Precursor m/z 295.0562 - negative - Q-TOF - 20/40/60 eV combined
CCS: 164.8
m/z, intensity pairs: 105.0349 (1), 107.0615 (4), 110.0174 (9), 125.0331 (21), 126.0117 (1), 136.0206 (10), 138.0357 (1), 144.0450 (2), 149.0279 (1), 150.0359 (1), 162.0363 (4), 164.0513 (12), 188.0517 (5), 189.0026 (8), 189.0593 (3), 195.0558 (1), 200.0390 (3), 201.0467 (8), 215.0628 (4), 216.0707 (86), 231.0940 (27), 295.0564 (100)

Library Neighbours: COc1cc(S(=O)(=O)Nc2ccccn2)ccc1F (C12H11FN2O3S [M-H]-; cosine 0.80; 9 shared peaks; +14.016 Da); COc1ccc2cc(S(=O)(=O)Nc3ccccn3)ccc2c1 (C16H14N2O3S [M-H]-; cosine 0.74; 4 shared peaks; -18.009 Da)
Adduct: [M-H]-
Neutral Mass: 296.0631
Formula: C13H13FN2O3S
Rdbe: 8
Smiles: COc1cc(S(=O)(=O)Nc2ncccc2C)ccc1F
